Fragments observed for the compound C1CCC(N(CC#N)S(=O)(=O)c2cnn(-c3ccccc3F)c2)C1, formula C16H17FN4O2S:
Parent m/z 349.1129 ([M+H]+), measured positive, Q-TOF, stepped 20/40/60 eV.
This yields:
Peak,m/e,Relative intensity,Ion
1,95.0298,7,C6H4F+
2,122.0409,60,
3,133.0457,27,
4,135.0486,7,
5,161.0520,18,C9H6FN2+
6,162.0593,23,C6H12NO2S+
7,225.0133,100,C9H6FN2O2S+
8,254.0398,45,C10H9FN3O2S+
9,322.1022,15,C15H17FN3O2S+
10,349.1133,48,C16H18FN4O2S+
